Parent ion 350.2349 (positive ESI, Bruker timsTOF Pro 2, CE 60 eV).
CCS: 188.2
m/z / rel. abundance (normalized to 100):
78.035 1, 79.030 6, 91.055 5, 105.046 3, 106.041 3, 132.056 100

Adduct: [M+H]+
Neutral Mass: 349.2266
Formula: C21H27N5
Diagnostic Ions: 91.055 = benzyl/tropylium
Smiles: CC1CN(Cc2ccccc2)CCC1N(C)Cc1cnc2cnccn12
